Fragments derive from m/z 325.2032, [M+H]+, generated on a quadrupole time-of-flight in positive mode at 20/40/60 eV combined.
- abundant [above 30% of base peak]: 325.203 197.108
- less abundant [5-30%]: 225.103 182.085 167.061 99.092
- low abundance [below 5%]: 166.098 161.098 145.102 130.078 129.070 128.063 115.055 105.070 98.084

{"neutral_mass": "324.1950", "precursor_ion": "C19H25N4O+", "fragments": "225.103 C14H13N2O+, 197.108 C13H13N2+, 182.085 C12H10N2+", "formula": "C19H24N4O", "rdbe": "10", "groups": "tertiary amine; aniline nitrogen; nitrile; benzene ring; piperazine", "smiles": "CN1CCN(c2oc(-c3ccc(C(C)(C)C)cc3)nc2C#N)CC1"}
